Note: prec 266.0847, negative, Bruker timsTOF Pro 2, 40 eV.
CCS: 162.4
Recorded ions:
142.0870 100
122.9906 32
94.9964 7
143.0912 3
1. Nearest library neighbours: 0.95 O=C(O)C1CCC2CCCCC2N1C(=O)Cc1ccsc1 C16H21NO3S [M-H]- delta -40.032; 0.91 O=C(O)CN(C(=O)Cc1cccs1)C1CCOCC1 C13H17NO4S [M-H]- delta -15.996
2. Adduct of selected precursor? [M-H]-
3. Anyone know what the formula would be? C13H17NO3S
4. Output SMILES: C(CC(=O)O)C1CCN(C(=O)Cc2ccsc2)C1
5. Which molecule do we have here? 3-{1-[2-(thiophen-3-yl)acetyl]pyrrolidin-3-yl}propanoic acid
